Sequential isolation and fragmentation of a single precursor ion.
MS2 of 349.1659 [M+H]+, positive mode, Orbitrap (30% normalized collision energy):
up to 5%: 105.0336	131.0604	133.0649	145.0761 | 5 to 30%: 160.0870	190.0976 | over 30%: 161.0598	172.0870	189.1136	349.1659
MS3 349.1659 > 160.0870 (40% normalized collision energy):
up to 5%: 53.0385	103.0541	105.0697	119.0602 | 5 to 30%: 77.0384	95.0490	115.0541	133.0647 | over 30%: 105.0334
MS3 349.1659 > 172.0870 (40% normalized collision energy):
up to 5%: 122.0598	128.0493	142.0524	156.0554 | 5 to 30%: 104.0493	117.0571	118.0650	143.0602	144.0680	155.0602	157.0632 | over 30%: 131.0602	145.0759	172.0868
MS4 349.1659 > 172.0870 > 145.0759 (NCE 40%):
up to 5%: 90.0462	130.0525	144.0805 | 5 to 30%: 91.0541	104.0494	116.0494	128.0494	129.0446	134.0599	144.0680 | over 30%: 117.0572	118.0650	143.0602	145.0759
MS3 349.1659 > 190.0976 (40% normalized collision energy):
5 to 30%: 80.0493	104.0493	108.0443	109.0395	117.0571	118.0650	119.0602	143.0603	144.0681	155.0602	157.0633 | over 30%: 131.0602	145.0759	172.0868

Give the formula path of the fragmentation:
C20H21N4O2+ -(C11H11NO2)-> C9H10N3+
C20H21N4O2+ -(C10H11NO2)-> C10H10N3+ -(CHN)-> C9H9N2+
{"formula": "C20H20N4O2", "smiles": "Cn1cc(-c2ncccc2CNC(=O)CCC(=O)c2ccccc2)cn1"}
